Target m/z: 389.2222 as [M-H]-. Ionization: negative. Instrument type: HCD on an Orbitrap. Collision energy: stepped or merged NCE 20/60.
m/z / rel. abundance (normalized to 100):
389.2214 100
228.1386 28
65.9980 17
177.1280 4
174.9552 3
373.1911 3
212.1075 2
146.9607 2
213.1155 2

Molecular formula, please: C25H30N2O2
Assign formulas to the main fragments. 228.1386 C15H18NO-, 177.1280 C12H17O-
Based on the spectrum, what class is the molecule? Phenylpropanoids and polyketides > Cinnamic acids and derivatives > Hydroxycinnamic acids and derivatives
Can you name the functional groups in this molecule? amide; phenol; nitrile; benzene ring
Structure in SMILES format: CC(C)c1cc(C=C(C#N)C(=O)NCCCc2ccccc2)cc(C(C)C)c1O
